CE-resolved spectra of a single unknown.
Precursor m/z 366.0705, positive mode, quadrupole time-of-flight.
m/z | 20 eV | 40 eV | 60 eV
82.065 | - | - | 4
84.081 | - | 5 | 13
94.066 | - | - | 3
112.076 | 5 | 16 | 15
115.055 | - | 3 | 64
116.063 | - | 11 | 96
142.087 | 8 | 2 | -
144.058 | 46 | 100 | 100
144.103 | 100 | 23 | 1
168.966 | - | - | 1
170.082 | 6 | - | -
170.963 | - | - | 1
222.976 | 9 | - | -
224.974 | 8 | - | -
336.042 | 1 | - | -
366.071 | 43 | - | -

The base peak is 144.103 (C7H14NO2+) when the collision energy is low and 144.058 (C10H8O+) when it is high.
Question: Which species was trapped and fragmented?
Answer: [M+H]+
Question: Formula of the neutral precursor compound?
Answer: C17H20BrNO3
Question: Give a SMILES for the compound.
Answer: COC(=O)C1CCN(C(=O)C2CC2c2cccc(Br)c2)CC1
